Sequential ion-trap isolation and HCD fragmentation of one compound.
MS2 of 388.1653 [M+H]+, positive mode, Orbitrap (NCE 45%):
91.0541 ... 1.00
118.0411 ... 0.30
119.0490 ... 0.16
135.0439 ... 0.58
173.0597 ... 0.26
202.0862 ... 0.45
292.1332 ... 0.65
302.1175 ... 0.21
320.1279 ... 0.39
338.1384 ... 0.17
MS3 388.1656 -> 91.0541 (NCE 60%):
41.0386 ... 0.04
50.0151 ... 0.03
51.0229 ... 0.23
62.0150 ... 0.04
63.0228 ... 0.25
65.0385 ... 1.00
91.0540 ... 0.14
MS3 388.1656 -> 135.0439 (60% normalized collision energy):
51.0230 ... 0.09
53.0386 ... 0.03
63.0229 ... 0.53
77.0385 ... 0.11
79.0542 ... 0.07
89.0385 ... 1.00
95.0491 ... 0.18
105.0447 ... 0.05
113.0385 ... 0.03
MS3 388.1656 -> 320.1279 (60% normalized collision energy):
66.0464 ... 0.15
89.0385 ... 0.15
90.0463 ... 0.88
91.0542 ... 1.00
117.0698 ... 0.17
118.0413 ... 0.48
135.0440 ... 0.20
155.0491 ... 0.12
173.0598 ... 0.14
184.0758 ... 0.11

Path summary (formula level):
C23H22N3O3+ -(C16H15N3O3)-> C7H7+
C23H22N3O3+ -(C15H15N3O)-> C8H7O2+
C23H22N3O3+ -(C3H4N2)-> C20H18NO3+
{"formula": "C23H21N3O3", "smiles": "O=C1OC2(CCCN(C(=O)c3ccc(Cn4ccnc4)cc3)C2)c2ccccc21"}
